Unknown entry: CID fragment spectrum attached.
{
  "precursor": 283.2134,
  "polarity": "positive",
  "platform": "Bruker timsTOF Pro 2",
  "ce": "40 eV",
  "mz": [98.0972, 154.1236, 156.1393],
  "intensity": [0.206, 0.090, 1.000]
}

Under [M+H]+, neutral M equals 283.2134 - 1.0073 = 282.2061 Da.
Formula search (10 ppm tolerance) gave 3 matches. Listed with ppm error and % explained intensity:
C14H26N4O2 +1.9 ppm, 100%
C11H27FN4O3 -2.1 ppm, 0%
C9H27ClN8 +5.0 ppm, 0%
Under C14H26N4O2, m/z 156.1393 reads as C9H18NO+; under C9H27ClN8 it has no valid formula.
Since C14H26N4O2 explains more fragment intensity than any rival, it was chosen (+1.9 ppm, RDBE 4).
What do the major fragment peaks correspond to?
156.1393 C9H18NO+, loss of C5H9N3O
154.1236 C9H16NO+, loss of C5H11N3O
98.0972 C6H12N+, loss of C8H15N3O2
Annotation: Cc1nc(CN(C)CC2CCN(CC(C)O)CC2)no1, C14H26N4O2
Record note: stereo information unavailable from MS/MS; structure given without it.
